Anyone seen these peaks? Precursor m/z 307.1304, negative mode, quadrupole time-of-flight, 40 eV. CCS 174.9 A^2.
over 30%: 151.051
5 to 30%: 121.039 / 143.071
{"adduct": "[M-H]-", "neutral_mass": "308.1372", "candidate_formulas": "C15H20N2O5 (+1.5 ppm), C12H21FN2O6 (-2.2 ppm), C18H25ClS (+3.7 ppm); 32 CHNOPSFCl formulas within 10 ppm", "formula": "C15H20N2O5", "precursor_ion": "C15H19N2O5-", "smiles": "COc1ccnc(C(=O)NCC(C(=O)O)C2CCOCC2)c1"}
